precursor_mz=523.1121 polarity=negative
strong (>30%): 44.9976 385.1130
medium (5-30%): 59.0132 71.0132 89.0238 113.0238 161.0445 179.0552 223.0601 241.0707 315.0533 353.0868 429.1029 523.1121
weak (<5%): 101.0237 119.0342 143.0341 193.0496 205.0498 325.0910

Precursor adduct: [M+HCOO]-
Formulas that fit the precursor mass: C19H26O12S (-1.3 ppm), C29H16F2N2O3 (+2.1 ppm), C15H28ClF5N2O3S2 (-2.3 ppm); 216 CHNOPSFCl formulas within 5 ppm
Anyone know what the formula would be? C19H26O12S
Class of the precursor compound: Lipids and lipid-like molecules > Prenol lipids
Identify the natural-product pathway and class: Terpenoids > Monoterpenoids > Iridoids monoterpenoids
Name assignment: Paederosidic acid methyl ester
SMILES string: S(C)C(=O)OCC1=CC(O)C2C(C(=O)OC)=COC(OC3OC(CO)C(O)C(O)C3O)C12
Where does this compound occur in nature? Paederia scandens, Paederia foetida, among others
Instrument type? Orbitrap ID-X
CE: 20% (normalized)
